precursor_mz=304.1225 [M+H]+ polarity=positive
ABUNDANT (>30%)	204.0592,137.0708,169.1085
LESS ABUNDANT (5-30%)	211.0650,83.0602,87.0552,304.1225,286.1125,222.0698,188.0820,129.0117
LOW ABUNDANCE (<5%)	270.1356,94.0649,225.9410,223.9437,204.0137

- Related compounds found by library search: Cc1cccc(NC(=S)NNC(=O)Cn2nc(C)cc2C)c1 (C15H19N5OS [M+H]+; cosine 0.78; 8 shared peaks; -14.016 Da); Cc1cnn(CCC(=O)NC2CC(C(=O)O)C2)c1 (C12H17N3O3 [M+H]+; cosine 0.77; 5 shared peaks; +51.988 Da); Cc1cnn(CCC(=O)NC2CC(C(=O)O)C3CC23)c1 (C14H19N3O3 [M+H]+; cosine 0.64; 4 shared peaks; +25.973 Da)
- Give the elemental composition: C14H17N5OS
- Compound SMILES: Cc1cnn(CCC(=O)NNC(=S)Nc2ccccc2)c1
- Which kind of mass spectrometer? Orbitrap ID-X
- CE: NCE 15
